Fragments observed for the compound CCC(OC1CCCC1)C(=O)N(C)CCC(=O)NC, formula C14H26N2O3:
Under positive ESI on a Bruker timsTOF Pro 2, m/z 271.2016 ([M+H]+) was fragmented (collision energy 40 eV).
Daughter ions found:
Tall [>30%]	74.0609 / 86.0601 / 117.1029
Medium [5-30%]	69.0348 / 69.0696 / 84.0812 / 109.1028 / 130.0865
Short [<5%]	68.0517 / 72.0455 / 88.0399 / 112.0770 / 119.0508 / 130.0533 / 154.0841
CCS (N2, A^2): 164.2
